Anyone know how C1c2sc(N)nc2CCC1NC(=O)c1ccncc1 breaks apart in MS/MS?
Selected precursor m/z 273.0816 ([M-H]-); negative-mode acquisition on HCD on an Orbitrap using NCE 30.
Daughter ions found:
- BIG PEAKS (30-100%): 41.9983 [CNO-] 121.0409 [C6H5N2O-] 147.0567 [C8H7N2O-] 273.0824 [C13H13N4OS-]
- MID-SIZE PEAKS (5-30%): 57.9754 113.0183 [C4H5N2S-] 117.0459 [C7H5N2-] 132.0571 151.0338 [C7H7N2S-] 194.0398 [C8H8N3OS-] 214.0988 239.0944
